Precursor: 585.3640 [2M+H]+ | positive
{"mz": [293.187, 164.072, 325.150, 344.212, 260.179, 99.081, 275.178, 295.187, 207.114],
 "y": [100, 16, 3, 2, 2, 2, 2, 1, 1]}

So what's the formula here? C16H24N2O3
Looking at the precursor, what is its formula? C32H49N4O6+
Translate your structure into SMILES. c1c(C(=O)N(C)CC2CCCOC2)cc(O)nc1C(C)C
MS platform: Bruker timsTOF Pro 2
CE: stepped 20/40/60 eV
CCS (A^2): 236.3
